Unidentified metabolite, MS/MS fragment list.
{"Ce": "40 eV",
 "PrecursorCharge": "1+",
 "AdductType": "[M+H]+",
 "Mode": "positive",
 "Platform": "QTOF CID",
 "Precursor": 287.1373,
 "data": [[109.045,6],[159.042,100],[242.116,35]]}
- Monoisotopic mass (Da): 286.1293
- Precursor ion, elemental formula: C14H18F3N2O+
- For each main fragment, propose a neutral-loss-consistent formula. 242.116 C13H15F3N+, 159.042 C8H6F3+, 109.045 C7H6F+
- Write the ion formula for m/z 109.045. C7H6F+
- NEUTRAL_LOSSES: CH3NO (formamide (or NH3 + CO)) to 242.116
- Candidate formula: C14H17F3N2O
- Ring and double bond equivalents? 6
- Which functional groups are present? amide, tertiary amine, benzene ring, piperidine, trifluoromethyl
- What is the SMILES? NC(=O)C1CCCCN1Cc1ccccc1C(F)(F)F
